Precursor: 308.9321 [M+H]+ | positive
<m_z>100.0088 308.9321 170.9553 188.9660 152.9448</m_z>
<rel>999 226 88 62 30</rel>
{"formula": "C9H6Cl2N2O2S2", "precursor_ion": "C9H7Cl2N2O2S2+", "smiles": "c1(NS(=O)(=O)c2cc(Cl)ccc2Cl)nccs1", "instrument": "Orbitrap ID-X", "collision_energy": "30% (normalized)"}
